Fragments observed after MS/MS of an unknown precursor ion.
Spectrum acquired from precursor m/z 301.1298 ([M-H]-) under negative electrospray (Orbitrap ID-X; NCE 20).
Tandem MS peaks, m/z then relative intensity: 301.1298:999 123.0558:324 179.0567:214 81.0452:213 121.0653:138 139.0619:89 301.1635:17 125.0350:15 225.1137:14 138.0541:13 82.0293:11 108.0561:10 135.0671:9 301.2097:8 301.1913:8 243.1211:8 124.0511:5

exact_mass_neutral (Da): 302.1379
Elemental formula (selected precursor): C15H17N4O3-
Peak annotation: 179.0567 C7H7N4O2-; 139.0619 C5H7N4O-; 121.0653 C8H9O-; 81.0452 C4H5N2-
Identify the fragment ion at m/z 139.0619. C5H7N4O-
Proposed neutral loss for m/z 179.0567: C8H10O
What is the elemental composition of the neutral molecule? C15H18N4O3
What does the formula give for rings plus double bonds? 9
Which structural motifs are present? amide; benzene ring; pyrazole
Structure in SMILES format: CCc1ccc(OCC(=O)NNC(=O)c2cc(C)[nH]n2)cc1
